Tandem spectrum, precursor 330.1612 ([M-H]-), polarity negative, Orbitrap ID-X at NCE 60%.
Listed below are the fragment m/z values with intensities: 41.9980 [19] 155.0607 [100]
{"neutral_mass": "331.1685", "formula": "C21H21N3O", "fragments": "41.9980 CNO-", "rdbe": "13", "smiles": "Cc1ccc(C(C)NC(=O)c2ccc(-c3cccnc3)nc2)c(C)c1"}
